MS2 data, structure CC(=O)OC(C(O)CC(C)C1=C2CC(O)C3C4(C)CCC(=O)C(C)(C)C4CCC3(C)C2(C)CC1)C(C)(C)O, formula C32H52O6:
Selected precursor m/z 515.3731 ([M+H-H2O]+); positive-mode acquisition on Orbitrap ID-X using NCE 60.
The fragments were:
abundant [above 30% of base peak]	107.0853 [C8H11+]	133.1010 [C10H13+]	121.1010 [C9H13+]	119.0852 [C9H11+]	105.0696 [C8H9+]	145.1010 [C11H13+]	95.0853 [C7H11+]	109.1009 [C8H13+]	159.1167 [C12H15+]	81.0696 [C6H9+]	147.1167 [C11H15+]	93.0696 [C7H9+]	123.1166 [C9H15+]	97.0645 [C6H9O+]	135.1167 [C10H15+]
less abundant [5-30%]	161.1323 [C12H17+]	173.1326 [C13H17+]	69.0696 [C5H9+]	67.0541 [C5H7+]	91.0542 [C7H7+]
